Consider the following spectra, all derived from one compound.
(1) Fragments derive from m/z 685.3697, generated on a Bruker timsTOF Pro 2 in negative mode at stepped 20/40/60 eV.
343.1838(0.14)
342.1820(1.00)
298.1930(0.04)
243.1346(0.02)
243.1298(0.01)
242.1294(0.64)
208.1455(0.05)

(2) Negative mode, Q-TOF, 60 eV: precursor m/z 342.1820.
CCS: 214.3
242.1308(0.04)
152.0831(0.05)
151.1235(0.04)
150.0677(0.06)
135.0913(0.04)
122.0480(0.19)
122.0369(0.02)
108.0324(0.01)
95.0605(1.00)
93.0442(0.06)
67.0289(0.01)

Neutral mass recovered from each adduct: 343.1885 from 685.3697 as [2M-H]-; 343.1893 from 342.1820 as [M-H]-.
- Proposed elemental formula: C19H25N3O3
- For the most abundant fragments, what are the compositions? from the [M-H]- precursor, 152.0831 C7H10N3O-; 150.0677 C7H8N3O-; 122.0480 C6H6N2O-; 95.0605 C5H7N2-; 93.0442 C5H5N2-
- Can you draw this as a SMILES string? CCc1c(C(=O)N(C)Cc2ccc(C(=O)O)cc2)cnn1C(C)(C)C
